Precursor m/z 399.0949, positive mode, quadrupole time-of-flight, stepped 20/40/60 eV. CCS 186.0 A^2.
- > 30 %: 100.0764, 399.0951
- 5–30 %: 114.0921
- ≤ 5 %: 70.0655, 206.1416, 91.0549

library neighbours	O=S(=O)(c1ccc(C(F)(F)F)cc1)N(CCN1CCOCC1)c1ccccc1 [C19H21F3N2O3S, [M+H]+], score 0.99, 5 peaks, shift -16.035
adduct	[M+H]+
neutral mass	398.0867
formula	C18H20ClFN2O3S
smiles	N(CCN1CCOCC1)(c1ccccc1)S(=O)(=O)c1ccc(F)c(Cl)c1
name	3-chloro-4-fluoro-N-[2-(morpholin-4-yl)ethyl]-N-phenylbenzene-1-sulfonamide
